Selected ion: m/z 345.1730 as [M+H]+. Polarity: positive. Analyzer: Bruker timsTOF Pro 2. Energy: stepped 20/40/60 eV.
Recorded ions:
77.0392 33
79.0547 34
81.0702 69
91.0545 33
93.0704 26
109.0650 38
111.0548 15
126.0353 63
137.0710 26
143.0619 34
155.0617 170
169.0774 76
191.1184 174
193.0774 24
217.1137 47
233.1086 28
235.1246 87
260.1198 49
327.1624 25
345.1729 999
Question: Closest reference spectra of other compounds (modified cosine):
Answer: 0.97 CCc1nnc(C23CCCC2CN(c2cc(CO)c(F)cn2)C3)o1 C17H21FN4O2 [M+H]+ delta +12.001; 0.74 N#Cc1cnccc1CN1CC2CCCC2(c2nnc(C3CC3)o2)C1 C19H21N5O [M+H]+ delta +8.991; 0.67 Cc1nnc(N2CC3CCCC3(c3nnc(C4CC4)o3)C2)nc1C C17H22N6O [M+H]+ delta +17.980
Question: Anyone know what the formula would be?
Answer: C18H21FN4O2
Question: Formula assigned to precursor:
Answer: C18H22FN4O2+
Question: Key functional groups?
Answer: alcohol, pyridine, pyrrolidine, aryl fluoride
Question: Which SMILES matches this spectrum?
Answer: OCc1cc(N2CC3CCCC3(c3nnc(C4CC4)o3)C2)ncc1F
